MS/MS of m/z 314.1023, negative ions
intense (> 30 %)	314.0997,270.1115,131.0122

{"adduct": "[M-H]-", "neutral_mass": "315.1082", "formula": "C15H16F3NO3", "neutral_losses": "CO2 (carbon dioxide) to 270.1115", "rdbe": "7", "groups": "carboxylic acid, amide, benzene ring, aryl fluoride", "smiles": "OC(=O)CC1CCCN(C(=O)c2cc(F)c(F)c(F)c2)CC1", "instrument": "Bruker timsTOF Pro 2", "collision_energy": "20 eV", "ccs": "190.6"}
